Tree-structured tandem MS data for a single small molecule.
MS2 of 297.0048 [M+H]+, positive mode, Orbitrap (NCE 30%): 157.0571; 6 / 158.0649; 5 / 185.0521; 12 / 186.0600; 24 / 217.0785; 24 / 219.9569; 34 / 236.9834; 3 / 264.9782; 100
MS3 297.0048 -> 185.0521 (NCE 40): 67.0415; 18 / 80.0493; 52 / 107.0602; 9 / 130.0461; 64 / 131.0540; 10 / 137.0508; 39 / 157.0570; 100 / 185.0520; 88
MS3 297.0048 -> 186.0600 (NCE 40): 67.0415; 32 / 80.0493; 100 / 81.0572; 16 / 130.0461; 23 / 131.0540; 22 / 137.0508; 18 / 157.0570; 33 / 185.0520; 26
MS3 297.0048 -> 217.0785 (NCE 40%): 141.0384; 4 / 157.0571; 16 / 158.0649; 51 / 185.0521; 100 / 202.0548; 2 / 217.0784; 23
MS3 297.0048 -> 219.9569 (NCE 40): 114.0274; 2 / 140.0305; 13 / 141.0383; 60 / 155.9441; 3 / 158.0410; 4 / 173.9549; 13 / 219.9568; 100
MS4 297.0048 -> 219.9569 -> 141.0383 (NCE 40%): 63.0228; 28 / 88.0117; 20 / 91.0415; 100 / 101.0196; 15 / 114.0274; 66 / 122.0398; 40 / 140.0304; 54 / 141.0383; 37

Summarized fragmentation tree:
C9H12BrF2N2O2+ -(CH5BrO)-> C8H7F2N2O+
C9H12BrF2N2O2+ -(CH4BrO)-> C8H8F2N2O+
C9H12BrF2N2O2+ -(BrH)-> C9H11F2N2O2+
C9H12BrF2N2O2+ -(C2H7NO2)-> C7H5BrF2N+ -(Br)-> C7H5F2N+
Anyone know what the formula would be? C9H11BrF2N2O2. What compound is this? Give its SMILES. COC(=O)c1cc(Br)cn1CC(F)(F)CN.
